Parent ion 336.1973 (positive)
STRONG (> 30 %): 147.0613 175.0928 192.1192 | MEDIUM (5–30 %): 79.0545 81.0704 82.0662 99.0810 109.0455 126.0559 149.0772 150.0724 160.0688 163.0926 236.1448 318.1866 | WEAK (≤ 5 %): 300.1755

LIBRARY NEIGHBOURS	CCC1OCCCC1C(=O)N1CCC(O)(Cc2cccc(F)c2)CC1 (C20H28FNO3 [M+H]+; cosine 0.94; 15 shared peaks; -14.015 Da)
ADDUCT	[M+H]+
CANDIDATE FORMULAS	C19H26FNO3 (+1.0 ppm), C16H31Cl2N3 (+1.6 ppm), C16H27F2NO4 (-2.4 ppm), C17H23F2N5 (-6.4 ppm); 23 CHNOPSFCl formulas within 10 ppm
FORMULA	C19H26FNO3
DIAGNOSTIC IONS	109.0455 = fluorobenzyl
SMILES	CC1OCCCC1C(=O)N1CCC(O)(Cc2cccc(F)c2)CC1
INSTRUMENT	Bruker timsTOF Pro 2
COLLISION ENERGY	40 eV
CCS	180.3
